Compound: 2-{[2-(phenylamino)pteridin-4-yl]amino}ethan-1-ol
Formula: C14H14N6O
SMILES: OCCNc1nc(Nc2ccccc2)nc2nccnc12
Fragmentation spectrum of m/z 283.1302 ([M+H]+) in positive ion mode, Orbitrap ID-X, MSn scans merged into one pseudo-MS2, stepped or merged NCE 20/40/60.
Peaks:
large (>30%): 283.130 [C14H15N6O+]
medium (5-30%): 44.050 [C2H6N+]	168.056	195.066	222.077 [C12H8N5+]	239.104 [C12H11N6+]
small (<5%): 95.049	251.104 [C13H11N6+]
